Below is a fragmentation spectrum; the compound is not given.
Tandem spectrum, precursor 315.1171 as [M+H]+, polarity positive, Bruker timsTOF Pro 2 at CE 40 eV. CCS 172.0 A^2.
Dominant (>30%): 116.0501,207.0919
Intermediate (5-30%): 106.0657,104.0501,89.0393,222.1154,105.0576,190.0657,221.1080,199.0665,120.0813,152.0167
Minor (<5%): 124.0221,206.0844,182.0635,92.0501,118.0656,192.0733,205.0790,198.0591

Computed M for [M+H]+: 315.1171 - 1.0073 = 314.1098
52 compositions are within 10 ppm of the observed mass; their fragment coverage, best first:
C17H18N2O2S +2.9 ppm, 100%
C15H12F2N6 +2.1 ppm, 96%
C12H13F3N6O -1.5 ppm, 94%
C13H18N2O7 -5.0 ppm, 89%
C14H16F2N2O4 +6.4 ppm, 73%
For C17H18N2O2S, m/z 124.0221 corresponds to C6H6NS+; C15H12F2N6 offers no such fragment.
Record: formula C17H18N2O2S; mass accuracy +2.9 ppm; RDBE 10; chosen by fragment support.
Peak-by-peak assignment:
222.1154 C15H14N2+, loss of C2H5O2S
207.0919 C14H11N2+, loss of C3H8O2S
116.0501 C8H6N+, loss of C9H13NO2S
106.0657 C7H8N+, loss of C10H11NO2S
105.0576 C7H7N+, loss of C10H12NO2S
104.0501 C7H6N+, loss of C10H13NO2S
89.0393 C7H5+, loss of C10H14N2O2S
Substructures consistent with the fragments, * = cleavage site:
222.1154 *c1ccccc1N(C)Cc1ccc(C#N)cc1
207.0919 *c1ccccc1N(*)Cc1ccc(C#N)cc1
116.0501 *Cc1ccc(C#N)cc1
106.0657 *c1ccccc1N(*)C
Annotation: CCS(=O)(=O)c1ccccc1N(C)Cc1ccc(C#N)cc1, C17H18N2O2S
